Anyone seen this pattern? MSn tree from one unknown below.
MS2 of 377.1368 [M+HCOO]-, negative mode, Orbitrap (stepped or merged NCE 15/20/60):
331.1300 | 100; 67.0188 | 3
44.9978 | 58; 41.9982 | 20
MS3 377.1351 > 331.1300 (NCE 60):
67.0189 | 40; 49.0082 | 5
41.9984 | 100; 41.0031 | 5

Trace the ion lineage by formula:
C18H21N2O7- -(CH2O2)-> C17H19N2O5-
Best-fit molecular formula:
C17H20N2O5
Putative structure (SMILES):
COc1cc(OC)cc(C(=O)NCCCNC(=O)c2ccco2)c1
